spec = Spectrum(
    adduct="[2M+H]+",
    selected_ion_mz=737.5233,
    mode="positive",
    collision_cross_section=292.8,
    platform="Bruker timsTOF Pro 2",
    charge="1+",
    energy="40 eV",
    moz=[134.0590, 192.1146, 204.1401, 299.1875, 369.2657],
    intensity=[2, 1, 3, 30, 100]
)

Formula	C22H32N4O
Precursor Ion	C44H65N8O2+
Rdbe	9
Smiles	c1(C(=O)N2CCC(c3cnn(C)c3)CC2)cccc(NC(C)C(C)C)c1C
